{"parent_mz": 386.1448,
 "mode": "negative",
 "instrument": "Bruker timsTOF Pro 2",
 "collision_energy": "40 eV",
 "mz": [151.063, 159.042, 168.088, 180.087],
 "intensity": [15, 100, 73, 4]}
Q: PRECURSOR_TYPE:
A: [M+HCOO]-
Q: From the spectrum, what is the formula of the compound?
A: C15H18F3N5O
Q: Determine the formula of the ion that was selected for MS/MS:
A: C16H19F3N5O3-
Q: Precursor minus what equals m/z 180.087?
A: C9H9F3O2
Q: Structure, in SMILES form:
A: CC(NC(=O)NCCc1ccc(C(F)(F)F)cc1)c1nncn1C
